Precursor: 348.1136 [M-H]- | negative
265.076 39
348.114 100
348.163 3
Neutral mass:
349.1209
Give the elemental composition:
C15H19N5O3S
Which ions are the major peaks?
265.076 C11H13N4O2S-
Putative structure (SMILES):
C=CCNC(=O)N1CCN(S(=O)(=O)c2c[nH]c3ncccc23)CC1
Instrument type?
Orbitrap ID-X
Which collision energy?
NCE 20
